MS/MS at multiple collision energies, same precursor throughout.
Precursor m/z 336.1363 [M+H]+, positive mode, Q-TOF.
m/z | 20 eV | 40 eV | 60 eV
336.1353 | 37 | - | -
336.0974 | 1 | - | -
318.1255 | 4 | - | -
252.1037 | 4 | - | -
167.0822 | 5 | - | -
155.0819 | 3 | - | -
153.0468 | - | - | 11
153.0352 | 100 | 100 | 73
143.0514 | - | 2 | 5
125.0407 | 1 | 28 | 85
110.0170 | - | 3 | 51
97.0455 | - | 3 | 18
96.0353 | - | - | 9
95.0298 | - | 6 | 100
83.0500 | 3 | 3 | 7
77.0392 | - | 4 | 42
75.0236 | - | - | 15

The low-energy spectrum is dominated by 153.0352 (C8H6FO2+), the high-energy spectrum by 95.0298 (C6H4F+).
FORMULA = C16H18FN3O4
SMILES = n1oc(C2OCCC2CNC(=O)c2ccc(F)c(OC)c2)nc1C
NAME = 4-fluoro-3-methoxy-N-{[(2S,3S)-2-(3-methyl-1,2,4-oxadiazol-5-yl)oxolan-3-yl]methyl}benzamide
